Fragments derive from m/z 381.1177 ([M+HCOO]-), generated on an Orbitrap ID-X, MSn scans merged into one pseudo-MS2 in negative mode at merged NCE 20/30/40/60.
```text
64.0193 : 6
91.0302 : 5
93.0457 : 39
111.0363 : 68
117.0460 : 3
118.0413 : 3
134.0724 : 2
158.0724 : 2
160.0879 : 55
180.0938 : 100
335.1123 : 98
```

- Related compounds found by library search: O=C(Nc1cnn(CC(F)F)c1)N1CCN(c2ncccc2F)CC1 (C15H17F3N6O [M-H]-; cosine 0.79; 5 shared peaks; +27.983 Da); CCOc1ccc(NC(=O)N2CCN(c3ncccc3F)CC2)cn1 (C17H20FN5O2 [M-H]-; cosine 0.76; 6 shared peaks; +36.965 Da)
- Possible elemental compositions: C16H15F3N4O (-0.9 ppm), C10H23ClF2N4O2S (-1.0 ppm), C13H22ClFN4OS (+2.4 ppm), C21H20O2S (+3.3 ppm), C11H18F2N6O2S (+4.5 ppm); 34 CHNOPSFCl formulas within 5 ppm
- MolecularFormula: C16H15F3N4O
- Ion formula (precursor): C17H16F3N4O3-
- Losses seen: CH2O2 (formic acid from the adduct) to 335.1123
- What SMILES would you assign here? O=C(Nc1cc(F)cc(F)c1)N1CCN(c2ncccc2F)CC1
